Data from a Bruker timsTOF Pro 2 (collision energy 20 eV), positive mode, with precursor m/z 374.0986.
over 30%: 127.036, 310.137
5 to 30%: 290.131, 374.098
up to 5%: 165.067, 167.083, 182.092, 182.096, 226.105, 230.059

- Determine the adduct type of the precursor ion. [M+H]+
- Composition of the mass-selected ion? C15H18F2N3O4S+
- Give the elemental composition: C15H17F2N3O4S
- Present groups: sulfonamide; benzene ring; aryl fluoride
- What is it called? 1-(2,4-difluorophenyl)-N-{[(2R,5S)-5-(3-methyl-1,2,4-oxadiazol-5-yl)oxolan-2-yl]methyl}methanesulfonamide
- Inferred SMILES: Cc1noc(C2CCC(CNS(=O)(=O)Cc3ccc(F)cc3F)O2)n1
